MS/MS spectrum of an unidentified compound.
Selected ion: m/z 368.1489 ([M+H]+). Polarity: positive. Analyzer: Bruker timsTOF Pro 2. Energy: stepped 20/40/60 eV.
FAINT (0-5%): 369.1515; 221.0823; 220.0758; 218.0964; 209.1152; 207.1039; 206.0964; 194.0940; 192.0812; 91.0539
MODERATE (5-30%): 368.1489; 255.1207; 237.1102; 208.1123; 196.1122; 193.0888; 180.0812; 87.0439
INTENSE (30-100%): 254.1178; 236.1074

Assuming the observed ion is [M+H]+, M is 368.1489 - 1.0073 = 367.1416 Da.
Note: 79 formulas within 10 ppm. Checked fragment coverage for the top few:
C21H21NO5 -1.0 ppm, 99%
C12H23FN5O5P -1.3 ppm, 97%
C14H21N7O3S -2.8 ppm, 96%
C12H20F3N7OS +3.8 ppm, 97%
Tie-break: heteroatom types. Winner C21H21NO5 (-1.0 ppm, RDBE 12); runner-up C12H23FN5O5P needs more element kinds.
Interpreting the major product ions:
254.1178 C16H16NO2+, loss of C5H6O3
236.1074 C16H14NO+, loss of C5H8O4
208.1123 C15H14N+, loss of C6H8O5
193.0888 C14H11N+, loss of C7H11O5
87.0439 C4H7O2+, loss of C17H15NO3
Substructures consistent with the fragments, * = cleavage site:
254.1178 *OCC(=O)N1c2ccccc2CCc2ccccc21
236.1074 *CC(=O)N1c2ccccc2CCc2ccccc21
193.0888 *N1c2ccccc2CCc2ccccc21
87.0439 *C1COCCO1
Formula C21H21NO5 - structure O=C(OCC(=O)N1c2ccccc2CCc2ccccc21)C1COCCO1.
